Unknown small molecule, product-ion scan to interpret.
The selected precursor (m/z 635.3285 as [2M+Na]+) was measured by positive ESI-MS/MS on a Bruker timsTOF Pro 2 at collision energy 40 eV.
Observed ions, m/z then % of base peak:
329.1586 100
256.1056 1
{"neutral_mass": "306.1692", "precursor_ion": "C30H44N8NaO6+", "fragments": "329.1586 C15H22N4NaO3+", "formula": "C15H22N4O3", "rdbe": "7", "groups": "amide", "name": "5-ethoxy-N-[1-(ethylcarbamoyl)cyclopentyl]pyrazine-2-carboxamide", "smiles": "CCNC(=O)C1(NC(=O)c2cnc(OCC)cn2)CCCC1"}
